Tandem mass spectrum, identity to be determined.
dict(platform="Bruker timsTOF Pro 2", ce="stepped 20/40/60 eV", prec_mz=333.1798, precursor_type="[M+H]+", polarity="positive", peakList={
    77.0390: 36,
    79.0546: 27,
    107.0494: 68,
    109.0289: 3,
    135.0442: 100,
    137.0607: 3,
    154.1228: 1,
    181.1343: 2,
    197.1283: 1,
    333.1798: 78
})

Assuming [M+H]+, what neutral mass results? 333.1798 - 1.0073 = 332.1725 Da.
Entry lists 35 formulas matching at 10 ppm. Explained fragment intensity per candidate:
C12H25N6O3P -0.2 ppm, 100%
C11H21FN8O3 +1.4 ppm, 100%
C18H24N2O4 -3.3 ppm, 100%
C16H23F3N2O2 +4.1 ppm, 100%
C14H20N8O2 +4.8 ppm, 100%
Coverage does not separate C18H24N2O4 from C14H20N8O2; the formula is C18H24N2O4 (-3.3 ppm, RDBE 8).
Product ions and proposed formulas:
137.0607 C8H9O2+, loss of C10H16N2O2
135.0442 C8H7O2+, loss of C10H18N2O2
107.0494 C7H7O+, loss of C11H18N2O3
79.0546 C6H7+, loss of C12H18N2O4
77.0390 C6H5+, loss of C12H20N2O4
Fragment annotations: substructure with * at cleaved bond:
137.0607 *C(=O)c1ccoc1C1CC1
135.0442 *C(=O)c1ccoc1C1CC1
107.0494 *c1ccoc1C1CC1
Confirmed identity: (2R,5S)-5-[1-(2-cyclopropylfuran-3-carbonyl)piperidin-4-yl]oxolane-2-carboxamide, C18H24N2O4, NC(=O)C1CCC(C2CCN(C(=O)c3ccoc3C3CC3)CC2)O1
